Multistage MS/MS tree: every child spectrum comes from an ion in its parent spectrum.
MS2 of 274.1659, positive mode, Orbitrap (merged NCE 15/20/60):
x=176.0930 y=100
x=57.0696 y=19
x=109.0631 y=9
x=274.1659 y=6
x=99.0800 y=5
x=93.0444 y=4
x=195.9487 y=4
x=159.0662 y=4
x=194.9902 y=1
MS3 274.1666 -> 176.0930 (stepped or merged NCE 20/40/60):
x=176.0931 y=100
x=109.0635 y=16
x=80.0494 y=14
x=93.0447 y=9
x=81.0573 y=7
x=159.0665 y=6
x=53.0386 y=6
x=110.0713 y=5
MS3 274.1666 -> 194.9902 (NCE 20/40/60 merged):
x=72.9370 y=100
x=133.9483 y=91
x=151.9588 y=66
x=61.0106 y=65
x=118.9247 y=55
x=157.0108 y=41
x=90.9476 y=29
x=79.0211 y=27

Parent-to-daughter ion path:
C14H20N5O+ -(C6H10O)-> C8H10N5+
ADDUCT: [M+H]+
FORMULA: C14H19N5O
SMILES: n1(-c2ccc(C)nn2)nccc1NC(=O)CC(C)(C)C
